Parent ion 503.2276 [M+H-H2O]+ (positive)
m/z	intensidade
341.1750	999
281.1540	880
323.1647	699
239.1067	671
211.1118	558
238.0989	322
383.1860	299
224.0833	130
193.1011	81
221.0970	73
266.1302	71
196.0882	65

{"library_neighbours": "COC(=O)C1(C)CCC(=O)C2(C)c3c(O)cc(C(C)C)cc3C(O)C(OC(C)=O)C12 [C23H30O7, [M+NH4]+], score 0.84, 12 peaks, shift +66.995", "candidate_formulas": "C27H36O10 (+0.1 ppm), C23H38ClF5N2OS (-0.9 ppm), C22H38Cl2N6O4 (-4.4 ppm); 163 CHNOPSFCl formulas within 5 ppm", "formula": "C27H36O10", "class": "Lipids and lipid-like molecules > Steroids and steroid derivatives > Hydroxysteroids", "smiles": "COC(=O)C1(C)C(OC(C)=O)CC(OC(C)=O)C2(C)c3c(O)cc(C(C)C)cc3C(O)C(OC(C)=O)C12", "instrument": "Orbitrap ID-X", "collision_energy": "stepped or merged NCE 15/20/60"}
